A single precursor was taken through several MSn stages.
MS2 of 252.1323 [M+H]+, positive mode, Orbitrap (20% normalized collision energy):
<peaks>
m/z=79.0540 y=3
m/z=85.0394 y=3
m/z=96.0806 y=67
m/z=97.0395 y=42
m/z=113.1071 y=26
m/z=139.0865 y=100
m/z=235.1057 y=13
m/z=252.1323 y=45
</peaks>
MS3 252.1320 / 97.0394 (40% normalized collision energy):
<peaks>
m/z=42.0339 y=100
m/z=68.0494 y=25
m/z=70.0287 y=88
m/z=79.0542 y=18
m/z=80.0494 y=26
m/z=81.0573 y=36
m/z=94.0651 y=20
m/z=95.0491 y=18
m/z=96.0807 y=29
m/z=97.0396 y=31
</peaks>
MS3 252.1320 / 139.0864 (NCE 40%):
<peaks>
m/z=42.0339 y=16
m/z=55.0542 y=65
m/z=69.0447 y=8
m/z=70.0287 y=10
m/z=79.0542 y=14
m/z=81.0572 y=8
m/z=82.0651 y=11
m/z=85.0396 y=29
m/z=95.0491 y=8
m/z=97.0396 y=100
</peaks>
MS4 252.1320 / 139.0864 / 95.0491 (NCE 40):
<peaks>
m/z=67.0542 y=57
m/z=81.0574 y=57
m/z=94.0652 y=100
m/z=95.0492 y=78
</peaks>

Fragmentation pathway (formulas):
C10H17F3N3O+, minus C6H12F3N gives C4H5N2O+
C10H17F3N3O+, minus C3H6F3N gives C7H11N2O+, minus CH4N2 gives C6H7O+
formula	C10H16F3N3O
smiles	NC12CCC1CN(C(=O)NCCC(F)(F)F)C2
